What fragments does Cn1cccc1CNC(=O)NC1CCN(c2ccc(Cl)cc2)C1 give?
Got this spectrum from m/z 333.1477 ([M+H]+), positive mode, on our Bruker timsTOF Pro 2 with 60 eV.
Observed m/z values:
strong (>30%): 94.066 [C6H8N+]
medium (5-30%): 180.059 [C10H11ClN+] 138.012 [C7H5ClN+] 93.058 [C6H7N+] 111.001 [C6H4Cl+]
weak (<5%): 178.042 [C10H9ClN+] 117.058 [C8H7N+] 143.074 [C10H9N+]
Ion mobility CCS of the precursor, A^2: 180.3
